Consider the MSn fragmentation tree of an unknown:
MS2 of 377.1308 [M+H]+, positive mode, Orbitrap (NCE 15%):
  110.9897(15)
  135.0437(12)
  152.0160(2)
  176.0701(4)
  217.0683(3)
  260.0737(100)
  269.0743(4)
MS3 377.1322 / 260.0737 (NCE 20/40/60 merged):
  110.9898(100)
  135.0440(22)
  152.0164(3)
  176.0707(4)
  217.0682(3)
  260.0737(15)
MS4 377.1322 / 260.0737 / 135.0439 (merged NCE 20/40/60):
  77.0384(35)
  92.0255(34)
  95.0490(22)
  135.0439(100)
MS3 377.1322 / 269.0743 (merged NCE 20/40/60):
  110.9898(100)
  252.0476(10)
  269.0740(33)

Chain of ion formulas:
C22H21N2O2S+, minus C8H7N gives C14H14NO2S+
C22H21N2O2S+, minus C7H8O gives C15H13N2OS+
formula	C22H20N2O2S
smiles	COc1ccc(C(CNC(=O)c2cccs2)c2c[nH]c3ccccc23)cc1
